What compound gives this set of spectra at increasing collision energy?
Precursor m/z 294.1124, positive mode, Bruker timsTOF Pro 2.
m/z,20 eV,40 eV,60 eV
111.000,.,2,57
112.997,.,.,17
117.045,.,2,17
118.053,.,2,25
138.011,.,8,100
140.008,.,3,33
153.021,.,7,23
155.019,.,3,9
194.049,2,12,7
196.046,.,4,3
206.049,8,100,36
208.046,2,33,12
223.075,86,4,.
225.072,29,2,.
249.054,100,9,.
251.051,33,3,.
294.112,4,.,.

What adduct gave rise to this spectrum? [M+H]+
Product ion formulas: 249.054 C11H10ClN4O+; 223.075 C10H12ClN4+; 206.049 C10H9ClN3+; 194.049 C9H9ClN3+; 111.000 C6H4Cl+
Which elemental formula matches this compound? C13H16ClN5O
Name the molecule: 1-{2-[3-(4-chlorophenyl)-1H-1,2,4-triazol-5-yl]ethyl}-3-ethylurea
Enter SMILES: CCNC(=O)NCCc1nc(-c2ccc(Cl)cc2)n[nH]1
